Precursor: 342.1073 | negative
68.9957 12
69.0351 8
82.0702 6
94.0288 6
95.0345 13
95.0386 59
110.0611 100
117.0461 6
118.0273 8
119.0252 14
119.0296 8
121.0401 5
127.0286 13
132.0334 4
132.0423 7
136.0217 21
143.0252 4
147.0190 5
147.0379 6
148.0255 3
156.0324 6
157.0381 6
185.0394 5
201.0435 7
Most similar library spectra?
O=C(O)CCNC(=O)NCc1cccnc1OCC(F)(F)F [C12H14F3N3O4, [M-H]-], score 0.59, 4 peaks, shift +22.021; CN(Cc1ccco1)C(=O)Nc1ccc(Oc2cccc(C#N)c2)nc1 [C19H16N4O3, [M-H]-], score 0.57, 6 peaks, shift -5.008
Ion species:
[M-H]-
What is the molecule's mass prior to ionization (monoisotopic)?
343.1144
Candidate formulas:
C15H16F3N3O3 (+0.6 ppm), C11H15F2N9S (+1.9 ppm), C15H22ClN3O2S (+7.1 ppm), C21H14FN3O (+7.2 ppm), C13H24ClFNO4P (+8.8 ppm); 72 CHNOPSFCl formulas within 10 ppm
Based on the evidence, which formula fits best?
C15H16F3N3O3
Which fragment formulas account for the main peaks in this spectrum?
147.0190 C7H3N2O2-; 132.0334 C7H4N2O-; 121.0401 C6H5N2O-; 119.0252 C6H3N2O-; 117.0461 C7H5N2-; 110.0611 C6H8NO-; 94.0288 C5H4NO-; 68.9957 CF3-
Resolved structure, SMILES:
CCc1nc(C)c(C(=O)NCc2cccnc2OCC(F)(F)F)o1
MS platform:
Bruker timsTOF Pro 2
Which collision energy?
60 eV
CCS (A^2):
184.1
